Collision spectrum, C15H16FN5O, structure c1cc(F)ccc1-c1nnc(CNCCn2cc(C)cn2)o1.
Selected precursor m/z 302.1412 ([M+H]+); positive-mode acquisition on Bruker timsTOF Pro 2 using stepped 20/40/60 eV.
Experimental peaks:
83.0606 = 27%, 95.0296 = 4%, 109.0765 = 4%, 123.0244 = 5%, 138.1030 = 100%, 165.0461 = 7%, 220.0881 = 4%, 302.1415 = 9%
CCS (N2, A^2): 171.4
